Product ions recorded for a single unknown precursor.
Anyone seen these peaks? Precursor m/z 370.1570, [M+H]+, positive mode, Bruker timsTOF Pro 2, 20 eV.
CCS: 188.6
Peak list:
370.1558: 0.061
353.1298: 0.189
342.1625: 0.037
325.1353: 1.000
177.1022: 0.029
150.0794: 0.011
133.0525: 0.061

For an [M+H]+ ion, the uncharged species has mass 370.1570 - 1.0073 = 369.1497 Da.
Formula: C20H20FN3O3, +2.3 ppm, RDBE 12 (one of 76 candidates at 10 ppm).
Explained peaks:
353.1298 C20H18FN2O3+, loss of ammonia (H3N)
342.1625 C19H21FN3O2+, loss of carbon monoxide (CO)
325.1353 C19H18FN2O2+, loss of formamide (or NH3 + CO) (CH3NO)
133.0525 C8H7NO+, loss of C12H14FN2O2
Likely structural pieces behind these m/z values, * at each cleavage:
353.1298 *C(=O)Cc1ccc(NC2CC(=O)N(CCc3ccc(F)cc3)C2=O)cc1
325.1353 *Cc1ccc(NC2CC(=O)N(CCc3ccc(F)cc3)C2=O)cc1
133.0525 *c1ccc(CC(N)=O)cc1
In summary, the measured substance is c1cc(NC2CC(=O)N(CCc3ccc(F)cc3)C2=O)ccc1CC(N)=O, of composition C20H20FN3O3.
